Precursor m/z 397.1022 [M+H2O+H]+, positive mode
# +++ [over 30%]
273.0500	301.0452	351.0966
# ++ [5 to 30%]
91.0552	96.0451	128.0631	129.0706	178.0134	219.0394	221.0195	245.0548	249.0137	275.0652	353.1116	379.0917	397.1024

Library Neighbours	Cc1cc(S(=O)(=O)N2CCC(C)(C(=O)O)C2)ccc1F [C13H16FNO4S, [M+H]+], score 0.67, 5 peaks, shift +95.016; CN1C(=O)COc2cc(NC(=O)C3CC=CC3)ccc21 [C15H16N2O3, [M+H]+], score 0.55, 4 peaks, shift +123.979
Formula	C21H15FN2O2S
Fragments	379.0917 C21H16FN2O2S+; 351.0966 C20H16FN2OS+; 301.0452 C15H10FN2O2S+; 275.0652 C14H12FN2OS+; 273.0500 C14H10FN2OS+
Neutral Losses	H2O (water) to 379.0917
Smiles	Cc1c(Cc2ccccc2)c(=O)nc2sc(=Cc3ccc(F)cc3)c(=O)n12
Instrument	Bruker timsTOF Pro 2
Collision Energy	40 eV
Ccs	191.4
